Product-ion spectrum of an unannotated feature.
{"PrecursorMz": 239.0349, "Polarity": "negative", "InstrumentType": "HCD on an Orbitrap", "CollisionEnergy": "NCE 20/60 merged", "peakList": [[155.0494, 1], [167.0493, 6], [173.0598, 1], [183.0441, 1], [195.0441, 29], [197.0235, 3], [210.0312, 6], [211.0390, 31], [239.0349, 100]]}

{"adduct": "[M-H]-", "formula": "C14H8O4", "name": "Xanthopurpurin", "smiles": "O=C1c2ccccc2C(=O)c2c(O)cc(O)cc21", "reported_from": "Rubia tinctorum, Rubia yunnanensis, Rubia wallichiana and others"}
